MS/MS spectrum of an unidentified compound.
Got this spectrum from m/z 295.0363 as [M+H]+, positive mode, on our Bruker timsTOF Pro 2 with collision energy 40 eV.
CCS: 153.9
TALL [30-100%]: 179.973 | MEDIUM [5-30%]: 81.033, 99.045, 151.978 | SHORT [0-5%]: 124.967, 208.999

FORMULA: C10H9F3N2O3S
GROUPS: carboxylic acid, amide, thiazole, trifluoromethyl
SMILES: O=C(NCC1(C(=O)O)CC1)c1ncsc1C(F)(F)F
